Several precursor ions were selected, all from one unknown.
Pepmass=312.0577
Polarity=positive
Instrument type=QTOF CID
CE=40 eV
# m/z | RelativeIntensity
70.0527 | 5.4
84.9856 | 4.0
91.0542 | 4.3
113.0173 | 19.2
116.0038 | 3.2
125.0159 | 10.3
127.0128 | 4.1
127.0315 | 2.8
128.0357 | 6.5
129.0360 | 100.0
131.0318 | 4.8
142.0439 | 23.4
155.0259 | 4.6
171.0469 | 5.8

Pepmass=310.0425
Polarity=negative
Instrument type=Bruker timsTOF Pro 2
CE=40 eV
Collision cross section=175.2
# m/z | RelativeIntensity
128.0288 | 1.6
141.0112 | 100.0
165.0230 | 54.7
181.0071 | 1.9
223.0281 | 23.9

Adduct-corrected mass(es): 311.0504 from 312.0577 as [M+H]+; 311.0498 from 310.0425 as [M-H]-.
Assigned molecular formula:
C13H14ClN3O2S
Give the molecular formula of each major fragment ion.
from the [M+H]+ precursor, 155.0259 C8H8ClO+, 142.0439 C5H8N3S+, 125.0159 C7H6Cl+, 113.0173 C4H5N2S+, 91.0542 C7H7+
Give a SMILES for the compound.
c1cc(Cl)c(C)cc1OCC(=O)Nc1nnc(CC)s1
What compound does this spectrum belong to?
2-(4-chloro-3-methylphenoxy)-N-(5-ethyl-1,3,4-thiadiazol-2-yl)acetamide
